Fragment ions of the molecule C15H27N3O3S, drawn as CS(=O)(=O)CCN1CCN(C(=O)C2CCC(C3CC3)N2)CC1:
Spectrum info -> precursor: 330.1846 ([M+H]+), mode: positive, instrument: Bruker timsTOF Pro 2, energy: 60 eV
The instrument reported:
strong (>30%): 110.097 [C7H12N+] 99.092 [C5H11N2+] 93.070 [C7H9+] 77.039 [C6H5+] 91.055 [C7H7+] 67.054 [C5H7+] 68.050 [C4H6N+]
medium (5-30%): 108.081 [C7H10N+] 82.065 [C5H8N+] 193.101 85.076 [C4H9N2+] 69.057 [C4H7N+] 81.070 [C6H9+] 113.108 [C6H13N2+] 81.057 [C5H7N+] 150.059 [C5H12NO2S+] 65.039 [C5H5+] 95.073 [C6H9N+] 70.065 [C4H8N+]
CCS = 169.6
